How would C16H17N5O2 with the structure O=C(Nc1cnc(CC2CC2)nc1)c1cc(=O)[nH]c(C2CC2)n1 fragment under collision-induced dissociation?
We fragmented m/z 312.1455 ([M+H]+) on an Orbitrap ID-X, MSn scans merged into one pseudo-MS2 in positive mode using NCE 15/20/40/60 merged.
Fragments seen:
68.0495 11
70.0288 12
79.0291 3 = C4H3N2+
80.0370 3 = C4H4N2+
135.0428 8 = C6H5N3O+
136.0507 2 = C6H6N3O+
137.0710 7 = C7H9N2O+
148.0506 22 = C7H6N3O+
152.0455 16 = C6H6N3O2+
160.0507 2 = C8H6N3O+
161.0585 3 = C8H7N3O+
176.0820 70 = C9H10N3O+
231.0881 2
245.1035 4
312.1456 100 = C16H18N5O2+
